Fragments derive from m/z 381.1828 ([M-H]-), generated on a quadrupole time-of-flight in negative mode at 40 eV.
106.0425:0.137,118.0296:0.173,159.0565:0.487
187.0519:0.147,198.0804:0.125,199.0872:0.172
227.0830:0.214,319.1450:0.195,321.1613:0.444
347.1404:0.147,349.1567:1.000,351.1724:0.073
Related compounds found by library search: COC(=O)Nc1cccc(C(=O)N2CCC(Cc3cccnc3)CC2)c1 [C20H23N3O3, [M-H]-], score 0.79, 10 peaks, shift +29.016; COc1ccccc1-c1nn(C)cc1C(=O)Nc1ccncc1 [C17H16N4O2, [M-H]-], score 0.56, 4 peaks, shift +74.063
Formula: C22H26N2O4
Canonical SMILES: COC(=O)Nc1cccc(C(=O)N2CCC(Cc3ccc(OC)cc3)CC2)c1
